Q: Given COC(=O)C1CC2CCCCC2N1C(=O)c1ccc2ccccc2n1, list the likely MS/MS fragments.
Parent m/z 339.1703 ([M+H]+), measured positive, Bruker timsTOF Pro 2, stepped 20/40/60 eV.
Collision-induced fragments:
128.0505:100[C9H6N+] 339.1711:42[C20H23N2O3+] 279.1497:25[C18H19N2O+] 156.0453:8[C10H6NO+] 173.0718:6[C10H9N2O+] 79.0546:4[C6H7+] 101.0394:4 107.0864:3[C8H11+] 199.0874:3[C12H11N2O+] 261.1393:2[C18H17N2+]
CCS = 179.6
